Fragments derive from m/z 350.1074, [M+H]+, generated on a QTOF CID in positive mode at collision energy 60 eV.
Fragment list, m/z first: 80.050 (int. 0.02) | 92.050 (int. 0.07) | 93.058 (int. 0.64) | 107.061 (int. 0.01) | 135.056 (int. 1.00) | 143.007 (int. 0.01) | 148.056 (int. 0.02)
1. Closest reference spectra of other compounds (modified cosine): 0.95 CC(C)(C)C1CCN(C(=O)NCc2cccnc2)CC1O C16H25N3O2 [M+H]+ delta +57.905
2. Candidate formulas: C17H17ClFN3O2 (+2.3 ppm), C17H19NO5S (+5.0 ppm), C14H15N5O6 (-6.0 ppm), C10H14ClF2N9O (+6.7 ppm), C12H19F4NO4S (+8.7 ppm); 85 CHNOPSFCl formulas within 10 ppm
3. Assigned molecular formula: C17H17ClFN3O2
4. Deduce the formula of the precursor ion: C17H18ClFN3O2+
5. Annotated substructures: urea; benzene ring; pyridine; morpholine; aryl fluoride; aryl chloride
6. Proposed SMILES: O=C(NCc1cccnc1)N1CCOC(c2ccc(F)c(Cl)c2)C1
